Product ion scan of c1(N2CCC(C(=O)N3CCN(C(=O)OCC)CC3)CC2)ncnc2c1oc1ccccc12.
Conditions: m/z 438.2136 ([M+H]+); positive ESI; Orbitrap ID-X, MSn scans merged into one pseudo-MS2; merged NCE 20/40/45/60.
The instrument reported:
# INTENSE (>30%)
114.0338, 169.0396 [C10H5N2O+], 198.0661 [C11H8N3O+], 252.1131 [C15H14N3O+], 280.1081 [C16H14N3O2+], 438.2132 [C23H28N5O4+]
# MODERATE (5-30%)
56.0494 [C3H6N+], 88.0182, 141.0446 [C9H5N2+], 224.0819 [C13H10N3O+], 366.1918 [C20H24N5O2+]
# FAINT (<5%)
63.0229 [C5H3+], 67.0541 [C5H7+], 87.0229, 187.0502, 262.0974 [C16H12N3O+]
